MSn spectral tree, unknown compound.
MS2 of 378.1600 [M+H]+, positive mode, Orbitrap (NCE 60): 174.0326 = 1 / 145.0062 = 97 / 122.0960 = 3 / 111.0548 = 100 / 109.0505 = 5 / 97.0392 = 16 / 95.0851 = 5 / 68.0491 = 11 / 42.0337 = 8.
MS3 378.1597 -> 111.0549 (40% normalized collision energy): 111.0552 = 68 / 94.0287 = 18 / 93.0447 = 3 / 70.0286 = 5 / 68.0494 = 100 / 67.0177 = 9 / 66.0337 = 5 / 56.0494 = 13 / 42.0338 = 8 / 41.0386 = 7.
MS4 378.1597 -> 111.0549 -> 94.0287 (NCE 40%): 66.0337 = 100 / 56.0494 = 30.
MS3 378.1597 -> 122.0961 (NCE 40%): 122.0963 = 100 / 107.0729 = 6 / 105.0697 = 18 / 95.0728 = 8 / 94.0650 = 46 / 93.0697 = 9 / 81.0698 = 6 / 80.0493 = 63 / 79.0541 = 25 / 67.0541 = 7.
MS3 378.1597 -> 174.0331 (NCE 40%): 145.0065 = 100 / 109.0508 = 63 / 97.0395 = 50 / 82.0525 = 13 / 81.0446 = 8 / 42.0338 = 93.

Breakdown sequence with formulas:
C17H24N5O3S+ -(C12H17N3O2S)-> C5H7N2O+ -(H3N)-> C5H4NO+
C17H24N5O3S+ -(C9H12N4O3S)-> C8H12N+
C17H24N5O3S+ -(C12H16N2O)-> C5H8N3O2S+
Assigned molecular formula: C17H23N5O3S. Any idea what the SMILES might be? Cc1ccnc(OCC23CCCC2CN(S(=O)(=O)c2cnn(C)c2)C3)n1.
